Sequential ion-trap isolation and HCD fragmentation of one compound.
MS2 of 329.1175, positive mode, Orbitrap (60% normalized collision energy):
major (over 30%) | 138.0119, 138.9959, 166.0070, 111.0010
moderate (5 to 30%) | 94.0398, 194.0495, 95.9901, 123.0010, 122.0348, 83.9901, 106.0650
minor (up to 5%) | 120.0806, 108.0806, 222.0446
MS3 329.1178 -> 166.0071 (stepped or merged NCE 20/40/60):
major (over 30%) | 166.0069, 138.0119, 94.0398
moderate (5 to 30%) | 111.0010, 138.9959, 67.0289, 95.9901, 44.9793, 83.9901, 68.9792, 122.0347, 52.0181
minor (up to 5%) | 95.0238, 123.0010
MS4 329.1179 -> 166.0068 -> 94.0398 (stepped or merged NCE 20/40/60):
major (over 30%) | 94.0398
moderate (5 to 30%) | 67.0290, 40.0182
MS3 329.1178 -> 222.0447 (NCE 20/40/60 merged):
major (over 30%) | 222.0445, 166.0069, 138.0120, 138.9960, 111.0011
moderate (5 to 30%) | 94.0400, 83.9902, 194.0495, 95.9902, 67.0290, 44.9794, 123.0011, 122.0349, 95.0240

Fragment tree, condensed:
C15H17N6OS+ -(C7H9N)-> C8H8N5OS+
Adduct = [M+H]+
Formula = C15H16N6OS
Smiles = c12ncnc(SCC(=O)N(C)c3ccccc3)c1nnn2CC
